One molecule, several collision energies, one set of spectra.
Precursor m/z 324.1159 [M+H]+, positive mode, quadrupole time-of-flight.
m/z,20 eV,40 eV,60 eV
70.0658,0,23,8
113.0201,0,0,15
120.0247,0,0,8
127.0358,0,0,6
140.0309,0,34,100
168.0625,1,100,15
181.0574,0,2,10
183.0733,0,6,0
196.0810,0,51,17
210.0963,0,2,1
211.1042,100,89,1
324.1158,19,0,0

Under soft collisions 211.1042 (C11H13F2N2+) leads; under hard collisions 140.0309 (C7H4F2N+) leads.
Q: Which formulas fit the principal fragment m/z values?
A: 211.1042 C11H13F2N2+, 196.0810 C10H10F2N2+, 181.0574 C9H7F2N2+, 168.0625 C9H8F2N+, 140.0309 C7H4F2N+, 113.0201 C6H3F2+, 70.0658 C4H8N+
Q: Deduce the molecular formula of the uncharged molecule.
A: C15H15F2N3O3
Q: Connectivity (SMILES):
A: O=C(O)c1coc(CN2CCN(c3cc(F)ccc3F)CC2)n1
Q: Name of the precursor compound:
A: 2-{[4-(2,5-difluorophenyl)piperazin-1-yl]methyl}-1,3-oxazole-4-carboxylic acid
